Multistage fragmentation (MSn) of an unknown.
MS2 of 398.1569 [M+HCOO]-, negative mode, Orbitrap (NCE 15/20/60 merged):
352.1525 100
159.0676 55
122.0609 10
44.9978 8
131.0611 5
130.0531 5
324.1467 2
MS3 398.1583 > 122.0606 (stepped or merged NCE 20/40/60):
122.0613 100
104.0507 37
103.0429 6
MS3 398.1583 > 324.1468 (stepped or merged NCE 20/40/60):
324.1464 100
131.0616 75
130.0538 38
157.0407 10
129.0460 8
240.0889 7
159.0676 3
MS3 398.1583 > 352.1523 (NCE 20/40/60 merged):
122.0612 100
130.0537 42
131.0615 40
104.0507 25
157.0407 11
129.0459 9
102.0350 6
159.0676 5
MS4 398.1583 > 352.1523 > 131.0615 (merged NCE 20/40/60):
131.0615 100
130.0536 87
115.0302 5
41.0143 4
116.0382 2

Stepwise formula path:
C18H20N7O4- -(C11H12N6O3)-> C7H8NO-
C18H20N7O4- -(CH2O2)-> C17H18N7O2- -(C9H11N5O2)-> C8H7N2-
FORMULA: C17H19N7O2
SMILES: C1CCC(Cn2cc(NC(=O)Cc3ccc(-n4cnnn4)cc3)cn2)O1
